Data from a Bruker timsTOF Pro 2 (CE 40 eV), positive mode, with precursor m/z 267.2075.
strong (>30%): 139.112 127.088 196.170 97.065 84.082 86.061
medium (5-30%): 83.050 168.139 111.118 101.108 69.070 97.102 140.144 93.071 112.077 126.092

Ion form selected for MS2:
[M+H-H2O]+
Q: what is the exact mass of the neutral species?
284.2100
What's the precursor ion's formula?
C15H27N2O2+
Major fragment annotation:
196.170 C12H22NO+, 139.112 C9H15O+, 127.088 C6H11N2O+
Interpret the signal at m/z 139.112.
C9H15O+
Product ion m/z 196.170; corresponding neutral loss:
C3H5NO
Give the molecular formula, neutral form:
C15H28N2O3
RDBE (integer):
3
Please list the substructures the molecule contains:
amide, lactam, alcohol
What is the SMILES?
CCCC(O)(CCC)CC(=O)N1CCCNC(=O)C1C
